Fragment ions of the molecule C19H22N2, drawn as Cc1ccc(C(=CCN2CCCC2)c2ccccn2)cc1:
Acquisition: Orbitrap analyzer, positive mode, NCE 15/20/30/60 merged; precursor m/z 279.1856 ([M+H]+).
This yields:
**+, <5%** 93.0570 167.0728 206.0964 279.1856
**++, 5-30%** 192.0806 207.1042
**+++, >30%** 193.0884 208.1119
